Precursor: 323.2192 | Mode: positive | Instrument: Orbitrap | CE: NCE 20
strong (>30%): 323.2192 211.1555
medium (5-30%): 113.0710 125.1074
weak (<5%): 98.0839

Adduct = [M+H]+
Candidate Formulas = C15H26N6O2 (+0.6 ppm), C15H34N2OS2 (+2.1 ppm), C20H28F2O (+3.4 ppm), C20H31FS (-3.5 ppm), C14H30N2O6 (+4.8 ppm); 9 CHNOPSFCl formulas within 5 ppm
Formula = C15H26N6O2
Precursor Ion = C15H27N6O2+
Smiles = C1(=O)NCCN1CCN1CCN(Cc2noc(C(C)C)n2)CC1
